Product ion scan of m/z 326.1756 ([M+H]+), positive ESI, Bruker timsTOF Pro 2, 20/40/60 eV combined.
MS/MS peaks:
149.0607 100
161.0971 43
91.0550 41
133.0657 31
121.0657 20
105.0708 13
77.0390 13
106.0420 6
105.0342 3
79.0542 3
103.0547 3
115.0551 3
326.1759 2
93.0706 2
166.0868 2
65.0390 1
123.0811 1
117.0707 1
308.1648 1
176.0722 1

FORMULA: C20H23NO3
SMILES: CCOc1cccc(C2CC2NC(=O)c2ccc(C)c(OC)c2)c1
